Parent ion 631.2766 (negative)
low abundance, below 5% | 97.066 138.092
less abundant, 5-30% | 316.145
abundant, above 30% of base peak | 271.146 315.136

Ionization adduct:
[2M-H]-
What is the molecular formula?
C17H20N2O4
Give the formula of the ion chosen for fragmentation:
C34H39N4O8-
Which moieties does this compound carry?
carboxylic acid, amide, benzene ring
Structure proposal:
Cc1noc(C)c1CC(C)C(=O)NCc1cccc(C(=O)O)c1
Which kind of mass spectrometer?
Bruker timsTOF Pro 2
Energy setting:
40 eV
CCS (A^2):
250.6
